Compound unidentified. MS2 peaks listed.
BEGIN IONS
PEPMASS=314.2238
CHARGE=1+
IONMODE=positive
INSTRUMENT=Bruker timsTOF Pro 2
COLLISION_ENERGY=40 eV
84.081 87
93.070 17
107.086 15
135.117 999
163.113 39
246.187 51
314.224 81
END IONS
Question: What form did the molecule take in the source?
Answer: [M+H]+
Question: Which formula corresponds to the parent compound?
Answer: C19H27N3O
Question: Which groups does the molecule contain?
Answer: amide, piperidine, imidazole
Question: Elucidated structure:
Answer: O=C(C1C2CC3CC(C2)CC1C3)N1CCC(n2ccnc2)CC1
